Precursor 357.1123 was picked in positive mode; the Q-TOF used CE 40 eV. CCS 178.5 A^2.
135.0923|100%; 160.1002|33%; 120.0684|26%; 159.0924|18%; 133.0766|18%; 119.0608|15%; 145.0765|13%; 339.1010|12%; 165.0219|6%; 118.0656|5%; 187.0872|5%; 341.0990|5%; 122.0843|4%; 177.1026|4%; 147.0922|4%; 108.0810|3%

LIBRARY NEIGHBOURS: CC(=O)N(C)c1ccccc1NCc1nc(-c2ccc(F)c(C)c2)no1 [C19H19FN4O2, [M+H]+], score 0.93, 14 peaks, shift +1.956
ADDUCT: [M+H]+
NEUTRAL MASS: 356.1040
FORMULA: C18H17ClN4O2
FRAGMENTS: 160.1002 C10H12N2+; 159.0924 C10H11N2+; 135.0923 C8H11N2+; 133.0766 C8H9N2+; 120.0684 C7H8N2+
SMILES: CC(=O)N(C)c1ccccc1NCc1nc(-c2cccc(Cl)c2)no1
NAME: N-[2-({[3-(3-chlorophenyl)-1,2,4-oxadiazol-5-yl]methyl}amino)phenyl]-N-methylacetamide
